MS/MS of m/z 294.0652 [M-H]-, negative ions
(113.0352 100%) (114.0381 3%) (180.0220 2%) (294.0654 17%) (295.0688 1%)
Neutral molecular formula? C13H14ClN3O3. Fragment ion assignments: 113.0352 C4H5N2O2-. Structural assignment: CN1CC(=O)N(CCC(=O)Nc2cccc(Cl)c2)C1=O. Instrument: Bruker timsTOF Pro 2. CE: 20 eV. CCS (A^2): 162.6.
